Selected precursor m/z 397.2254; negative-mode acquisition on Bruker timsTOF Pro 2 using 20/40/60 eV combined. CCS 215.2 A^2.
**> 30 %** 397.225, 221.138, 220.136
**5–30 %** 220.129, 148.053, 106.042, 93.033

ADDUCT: [M-H]-
CANDIDATE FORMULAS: C13H32FN8O3P (+1.9 ppm), C22H30N4O3 (+2.2 ppm), C20H32F2N4S (+2.8 ppm); 60 CHNOPSFCl formulas within 10 ppm
FORMULA: C22H30N4O3
FRAGMENTS: 220.136 C13H18NO2-; 106.042 C5H4N3-; 93.033 C6H5O-
SMILES: Cn1nc(C2CCC2)cc1NC(=O)N(Cc1cccc(O)c1)C1CCC(O)CC1
